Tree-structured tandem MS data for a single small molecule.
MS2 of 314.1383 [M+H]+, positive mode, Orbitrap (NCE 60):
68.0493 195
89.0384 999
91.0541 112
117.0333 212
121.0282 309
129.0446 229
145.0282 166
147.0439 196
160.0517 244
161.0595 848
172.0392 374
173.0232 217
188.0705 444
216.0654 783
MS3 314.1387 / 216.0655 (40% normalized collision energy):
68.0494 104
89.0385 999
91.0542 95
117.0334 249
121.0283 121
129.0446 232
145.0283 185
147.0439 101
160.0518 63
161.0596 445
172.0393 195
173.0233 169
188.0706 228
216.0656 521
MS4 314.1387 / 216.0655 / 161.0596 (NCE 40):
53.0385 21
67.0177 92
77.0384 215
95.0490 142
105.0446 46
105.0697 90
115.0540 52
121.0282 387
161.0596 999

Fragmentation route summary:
C18H20NO4+, minus C6H10O gives C12H10NO3+, minus C2HNO gives C10H9O2+
Write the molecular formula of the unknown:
C18H19NO4
Connectivity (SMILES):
O=C(c1cc(=O)c2ccccc2o1)N1CCOC12CCCCC2
